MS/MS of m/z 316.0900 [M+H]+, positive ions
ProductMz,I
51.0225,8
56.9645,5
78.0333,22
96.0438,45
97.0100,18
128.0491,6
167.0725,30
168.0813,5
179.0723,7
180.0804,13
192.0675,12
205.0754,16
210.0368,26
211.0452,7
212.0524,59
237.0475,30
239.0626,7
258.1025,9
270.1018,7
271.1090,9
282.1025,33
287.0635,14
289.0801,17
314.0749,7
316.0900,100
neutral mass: 315.0830
candidate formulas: C19H13N3S (-0.9 ppm), C9H19FN3O4PS (+3.0 ppm), C21H14ClN (+4.0 ppm), C9H22N3O3PS2 (-4.1 ppm); 30 CHNOPSFCl formulas within 5 ppm
formula: C19H13N3S
smiles: c1ccc(-c2cc(-c3ccccn3)nc(-c3ccccn3)c2)s1
instrument: Orbitrap ID-X
collision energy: 75% (normalized)
